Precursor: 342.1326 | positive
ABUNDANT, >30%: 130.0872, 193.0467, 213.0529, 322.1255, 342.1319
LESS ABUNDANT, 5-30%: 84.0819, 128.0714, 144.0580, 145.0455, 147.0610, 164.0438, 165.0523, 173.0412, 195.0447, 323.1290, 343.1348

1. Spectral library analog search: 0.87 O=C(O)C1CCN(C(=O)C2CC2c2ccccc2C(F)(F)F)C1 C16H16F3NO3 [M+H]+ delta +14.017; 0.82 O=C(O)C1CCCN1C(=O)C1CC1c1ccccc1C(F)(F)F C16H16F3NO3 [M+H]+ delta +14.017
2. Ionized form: [M+H]+
3. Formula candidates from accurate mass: C12H22ClF2N5S (+0.2 ppm), C17H18F3NO3 (+4.2 ppm), C13H17F2N7S (+5.6 ppm), C20H15N5O (-6.8 ppm), C10H15F4N7O2 (+8.8 ppm); 59 CHNOPSFCl formulas within 10 ppm
4. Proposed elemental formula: C17H18F3NO3
5. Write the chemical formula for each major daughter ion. 322.1255 C17H18F2NO3+; 213.0529 C11H8F3O+; 130.0872 C6H12NO2+; 128.0714 C6H10NO2+; 84.0819 C5H10N+
6. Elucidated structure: CC1(C(=O)O)CCN(C(=O)C2CC2c2ccccc2C(F)(F)F)C1
7. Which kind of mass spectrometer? Bruker timsTOF Pro 2
8. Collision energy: 20/40/60 eV combined
